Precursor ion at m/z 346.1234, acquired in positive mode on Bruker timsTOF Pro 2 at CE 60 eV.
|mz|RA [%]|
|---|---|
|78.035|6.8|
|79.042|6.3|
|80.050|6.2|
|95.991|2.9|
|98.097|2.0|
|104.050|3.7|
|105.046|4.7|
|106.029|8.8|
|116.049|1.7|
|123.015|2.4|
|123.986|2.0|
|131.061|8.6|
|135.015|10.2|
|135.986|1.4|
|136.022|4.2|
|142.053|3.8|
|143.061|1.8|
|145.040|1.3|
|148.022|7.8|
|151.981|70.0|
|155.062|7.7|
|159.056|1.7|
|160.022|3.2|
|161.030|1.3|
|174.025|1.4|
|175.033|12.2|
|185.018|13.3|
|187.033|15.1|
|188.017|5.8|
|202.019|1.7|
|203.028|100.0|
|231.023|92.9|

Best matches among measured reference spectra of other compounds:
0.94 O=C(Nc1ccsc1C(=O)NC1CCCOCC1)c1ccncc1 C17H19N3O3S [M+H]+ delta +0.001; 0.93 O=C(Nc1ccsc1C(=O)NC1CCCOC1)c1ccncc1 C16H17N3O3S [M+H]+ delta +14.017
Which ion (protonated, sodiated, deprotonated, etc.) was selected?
[M+H]+
Possible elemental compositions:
C15H16FN7S (-3.1 ppm), C11H18F3N3O6 (+3.9 ppm), C12H25FNO5PS (-4.0 ppm), C17H19N3O3S (+4.1 ppm), C13H25ClFNO4S (-4.5 ppm); 70 CHNOPSFCl formulas within 10 ppm
Molecular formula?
C17H19N3O3S
Major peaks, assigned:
231.023 C11H7N2O2S+, 203.028 C10H7N2OS+, 187.033 C10H7N2S+, 185.018 C10H5N2S+, 175.033 C9H7N2S+, 151.981 C6H2NO2S+, 135.015 C7H5NS+, 106.029 C6H4NO+
From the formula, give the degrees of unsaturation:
10
What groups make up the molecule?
amide, pyridine, morpholine, thiophene
SMILES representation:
CC1CN(C(=O)c2sccc2NC(=O)c2ccncc2)CC(C)O1
